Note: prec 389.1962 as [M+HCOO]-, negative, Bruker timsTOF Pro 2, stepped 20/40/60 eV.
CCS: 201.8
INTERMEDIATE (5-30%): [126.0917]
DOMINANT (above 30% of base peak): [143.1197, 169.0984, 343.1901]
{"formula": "C17H24N6O2", "smiles": "CC(NC(=O)Nc1cnn(Cc2ccccn2)c1)C(=O)NC(C)(C)C"}
